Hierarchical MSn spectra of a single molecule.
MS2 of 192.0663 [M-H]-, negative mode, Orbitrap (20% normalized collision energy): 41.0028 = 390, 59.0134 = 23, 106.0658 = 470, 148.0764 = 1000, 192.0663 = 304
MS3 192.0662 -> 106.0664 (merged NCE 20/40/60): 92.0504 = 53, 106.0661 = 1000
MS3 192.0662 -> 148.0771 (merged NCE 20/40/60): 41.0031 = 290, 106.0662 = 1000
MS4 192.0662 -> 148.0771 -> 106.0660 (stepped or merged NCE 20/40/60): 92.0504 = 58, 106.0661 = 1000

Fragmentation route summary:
C10H10NO3- -(C3H2O3)-> C7H8N-
C10H10NO3- -(CO2)-> C9H10NO- -(C2H2O)-> C7H8N-
formula: C10H11NO3
smiles: O=C(C)N(C)c1ccc(C(=O)O)cc1
